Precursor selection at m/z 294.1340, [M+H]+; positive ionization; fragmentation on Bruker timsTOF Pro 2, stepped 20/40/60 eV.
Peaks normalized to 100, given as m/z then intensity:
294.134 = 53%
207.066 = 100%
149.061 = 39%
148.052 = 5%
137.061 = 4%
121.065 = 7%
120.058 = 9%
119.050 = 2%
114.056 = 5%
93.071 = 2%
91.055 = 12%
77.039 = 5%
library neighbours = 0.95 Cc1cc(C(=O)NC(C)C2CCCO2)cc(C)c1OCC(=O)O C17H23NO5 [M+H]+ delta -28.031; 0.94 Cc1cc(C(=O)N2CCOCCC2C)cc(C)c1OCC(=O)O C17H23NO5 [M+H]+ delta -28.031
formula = C15H19NO5
neutral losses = C4H9NO (morpholine) to 207.066
smiles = Cc1cc(C(=O)N2CCOCC2)cc(C)c1OCC(=O)O
name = 2-[2,6-dimethyl-4-(morpholine-4-carbonyl)phenoxy]acetic acid
